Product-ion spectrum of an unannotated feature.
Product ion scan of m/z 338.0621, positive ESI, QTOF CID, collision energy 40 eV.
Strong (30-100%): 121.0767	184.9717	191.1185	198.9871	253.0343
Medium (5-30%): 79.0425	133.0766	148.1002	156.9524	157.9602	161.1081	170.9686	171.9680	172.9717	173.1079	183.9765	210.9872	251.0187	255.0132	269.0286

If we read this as [M+H]+, the neutral should be 338.0621 - 1.0073 = 337.0548 Da.
Allowing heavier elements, C13H16BrN5O fits at +3.0 ppm (RDBE 8).
Annotated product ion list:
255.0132 C10H12BrN2O+, loss of C3H5N3
253.0343 C11H14BrN2+, loss of C2H3N3O
210.9872 C8H8BrN2+, loss of C5H9N3O
198.9871 C7H8BrN2+, loss of C6H9N3O
191.1185 C11H15N2O+, loss of C2H2BrN3
184.9717 C6H6BrN2+, loss of C7H11N3O
156.9524 C5H4BrN+, loss of C8H13N4O
133.0766 C8H9N2+, loss of C5H8BrN3O
121.0767 C7H9N2+, loss of C6H8BrN3O
Fragment-to-structure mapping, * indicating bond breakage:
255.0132 *C1(O)CCCN(c2ccncc2Br)C1
253.0343 *CC1(*)CCCN(c2ccncc2Br)C1
191.1185 *CC1(O)CCCN(c2ccncc2*)C1
156.9524 *c1ccncc1Br
In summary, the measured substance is OC1(Cn2ccnn2)CCCN(c2ccncc2Br)C1, of composition C13H16BrN5O.
